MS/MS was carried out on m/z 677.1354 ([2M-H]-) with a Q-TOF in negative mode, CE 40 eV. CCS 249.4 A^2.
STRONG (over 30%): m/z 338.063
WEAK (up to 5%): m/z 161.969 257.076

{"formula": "C14H17N3O3S2", "smiles": "C(=O)(NCc1ccc(S(N)(=O)=O)s1)c1ccc(N(C)C)cc1"}
